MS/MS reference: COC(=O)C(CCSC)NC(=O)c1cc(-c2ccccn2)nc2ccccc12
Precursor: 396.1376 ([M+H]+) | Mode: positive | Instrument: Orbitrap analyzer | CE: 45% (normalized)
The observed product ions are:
strong (>30%): [205.075 [C14H9N2+], 233.070 [C15H9N2O+]]
medium (5-30%): [288.113 [C18H14N3O+], 206.083]
weak (<5%): [320.103 [C18H14N3O3+]]
